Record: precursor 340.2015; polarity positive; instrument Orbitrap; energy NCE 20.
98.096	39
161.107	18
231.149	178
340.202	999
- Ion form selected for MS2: [M+H]+
- What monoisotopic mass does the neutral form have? 339.1947
- Formula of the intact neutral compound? C20H25N3O2
- Annotate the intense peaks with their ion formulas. 231.149 C14H19N2O+, 98.096 C6H12N+
- Rings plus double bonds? 10
- Substructures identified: amide, benzene ring, pyridine, piperidine
- Output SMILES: Cc1ccccc1OCC(=O)NCC1CCN(c2ccncc2)CC1
